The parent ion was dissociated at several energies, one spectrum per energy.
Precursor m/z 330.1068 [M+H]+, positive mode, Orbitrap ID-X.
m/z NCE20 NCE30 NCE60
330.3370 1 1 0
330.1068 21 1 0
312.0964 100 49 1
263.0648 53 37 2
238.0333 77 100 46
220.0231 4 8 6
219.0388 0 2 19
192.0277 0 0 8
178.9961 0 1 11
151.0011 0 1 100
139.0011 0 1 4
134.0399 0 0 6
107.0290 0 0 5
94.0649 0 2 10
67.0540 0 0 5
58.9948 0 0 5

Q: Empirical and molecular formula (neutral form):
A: C17H16FN3OS
Q: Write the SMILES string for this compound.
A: Cc1nc(C(=O)NCCn2cccc2)c(-c2ccc(F)cc2)s1
